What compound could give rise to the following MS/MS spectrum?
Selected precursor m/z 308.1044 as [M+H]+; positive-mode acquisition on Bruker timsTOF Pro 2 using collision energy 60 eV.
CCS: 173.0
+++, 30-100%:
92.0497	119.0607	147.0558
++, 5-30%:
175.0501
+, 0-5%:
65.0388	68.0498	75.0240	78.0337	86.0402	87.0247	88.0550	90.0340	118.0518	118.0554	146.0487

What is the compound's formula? C14H14FN3O4. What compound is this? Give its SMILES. Cn1c(=O)[nH]c2ccc(C(=O)N3CCC(F)(C(=O)O)C3)cc21. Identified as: 3-fluoro-1-(3-methyl-2-oxo-2,3-dihydro-1H-1,3-benzodiazole-5-carbonyl)pyrrolidine-3-carboxylic acid.
